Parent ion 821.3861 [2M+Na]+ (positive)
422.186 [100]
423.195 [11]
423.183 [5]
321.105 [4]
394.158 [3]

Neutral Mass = 399.1980
Formula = C22H29N3O2S
Instrument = Bruker timsTOF Pro 2
Collision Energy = 60 eV
Ccs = 278.3
